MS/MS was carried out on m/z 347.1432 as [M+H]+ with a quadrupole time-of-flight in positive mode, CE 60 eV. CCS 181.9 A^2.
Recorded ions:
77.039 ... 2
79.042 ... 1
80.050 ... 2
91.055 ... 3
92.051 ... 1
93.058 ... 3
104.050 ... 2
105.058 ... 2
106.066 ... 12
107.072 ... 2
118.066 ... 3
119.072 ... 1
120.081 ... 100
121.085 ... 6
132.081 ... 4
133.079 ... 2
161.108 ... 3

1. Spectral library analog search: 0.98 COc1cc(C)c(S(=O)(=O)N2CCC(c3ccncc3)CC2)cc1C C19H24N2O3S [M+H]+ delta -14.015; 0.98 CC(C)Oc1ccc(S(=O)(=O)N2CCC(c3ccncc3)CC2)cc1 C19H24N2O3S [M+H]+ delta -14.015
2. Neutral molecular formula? C18H22N2O3S
3. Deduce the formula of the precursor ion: C18H23N2O3S+
4. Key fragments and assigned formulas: 132.081 C9H10N+; 120.081 C8H10N+; 118.066 C8H8N+; 106.066 C7H8N+; 93.058 C6H7N+
5. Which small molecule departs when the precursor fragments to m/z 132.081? C9H13NO3S
6. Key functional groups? methoxy, sulfonamide, benzene ring, pyridine, piperidine
7. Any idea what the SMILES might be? COc1ccc(C)cc1S(=O)(=O)N1CCC(c2ccncc2)CC1
8. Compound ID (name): 4-[1-(2-methoxy-5-methylbenzenesulfonyl)piperidin-4-yl]pyridine
